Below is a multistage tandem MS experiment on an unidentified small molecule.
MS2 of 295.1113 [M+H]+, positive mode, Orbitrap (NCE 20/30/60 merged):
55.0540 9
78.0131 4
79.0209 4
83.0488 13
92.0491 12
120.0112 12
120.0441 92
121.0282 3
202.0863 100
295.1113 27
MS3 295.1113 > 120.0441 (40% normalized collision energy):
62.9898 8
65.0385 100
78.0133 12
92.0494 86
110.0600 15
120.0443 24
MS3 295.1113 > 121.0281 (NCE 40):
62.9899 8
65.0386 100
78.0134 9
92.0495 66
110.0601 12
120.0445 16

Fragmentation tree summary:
C14H19N2O3S+ -(C7H13NO2S)-> C7H6NO+
1. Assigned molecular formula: C14H18N2O3S
2. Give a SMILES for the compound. CC1CC1C(=O)Nc1ccc(C(=O)N=S(C)(C)=O)cc1
